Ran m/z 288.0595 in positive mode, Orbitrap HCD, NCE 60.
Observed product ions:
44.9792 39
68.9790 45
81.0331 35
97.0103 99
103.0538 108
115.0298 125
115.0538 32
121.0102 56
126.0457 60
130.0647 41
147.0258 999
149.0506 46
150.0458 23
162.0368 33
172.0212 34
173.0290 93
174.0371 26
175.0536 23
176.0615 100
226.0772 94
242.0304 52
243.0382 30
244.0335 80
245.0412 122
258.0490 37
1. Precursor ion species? [M+H-H2O]+
2. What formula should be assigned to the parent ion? C14H11FN3OS+
3. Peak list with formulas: 176.0615 C9H7FN3+, 147.0258 C9H7S+, 97.0103 C5H5S+
4. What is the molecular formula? C14H12FN3O2S
5. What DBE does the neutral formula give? 10
6. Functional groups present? alcohol, furan, thiophene, pyrimidine, aryl fluoride
7. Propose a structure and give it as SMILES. OC(CNc1ncc(F)cn1)(c1ccoc1)c1cccs1
